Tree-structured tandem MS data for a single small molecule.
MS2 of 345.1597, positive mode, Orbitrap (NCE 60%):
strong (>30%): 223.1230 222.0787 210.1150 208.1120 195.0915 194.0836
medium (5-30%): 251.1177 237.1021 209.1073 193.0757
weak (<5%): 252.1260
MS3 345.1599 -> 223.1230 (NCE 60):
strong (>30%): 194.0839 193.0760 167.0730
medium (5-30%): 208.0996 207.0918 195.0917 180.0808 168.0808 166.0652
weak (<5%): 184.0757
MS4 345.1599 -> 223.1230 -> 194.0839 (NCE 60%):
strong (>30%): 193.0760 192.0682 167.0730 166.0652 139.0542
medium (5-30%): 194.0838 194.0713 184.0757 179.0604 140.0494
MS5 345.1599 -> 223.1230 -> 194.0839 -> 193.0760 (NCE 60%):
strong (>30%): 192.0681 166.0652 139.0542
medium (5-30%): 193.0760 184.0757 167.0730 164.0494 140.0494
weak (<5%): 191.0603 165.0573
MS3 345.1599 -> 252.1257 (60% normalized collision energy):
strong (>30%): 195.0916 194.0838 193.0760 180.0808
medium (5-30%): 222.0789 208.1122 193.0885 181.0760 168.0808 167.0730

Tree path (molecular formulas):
C22H21N2O2+ -(C7H6O2)-> C15H15N2+ -(C2H5)-> C13H10N2+ -(H)-> C13H9N2+
C22H21N2O2+ -(C6H5O)-> C16H16N2O+
1. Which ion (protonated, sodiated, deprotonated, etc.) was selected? [M+H]+
2. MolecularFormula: C22H20N2O2
3. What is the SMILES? CCn1c2ccccc2c2cc(NC(=O)COc3ccccc3)ccc21
4. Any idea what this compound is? N-(9-ethyl-9H-carbazol-3-yl)-2-phenoxyacetamide
